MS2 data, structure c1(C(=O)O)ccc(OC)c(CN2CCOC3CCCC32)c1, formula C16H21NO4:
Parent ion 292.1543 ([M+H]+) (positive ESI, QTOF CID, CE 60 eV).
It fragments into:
MZ | Abund | Annotation
:--- | :--- | :---
77.0390 | 0.681 | C6H5+
79.0547 | 0.237 | C6H7+
89.0390 | 0.141 | C7H5+
91.0547 | 0.116 | C7H7+
107.0495 | 1.000 | C7H7O+
117.0341 | 0.042 | C8H5O+
135.0445 | 0.328 | C8H7O2+
CCS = 168.1
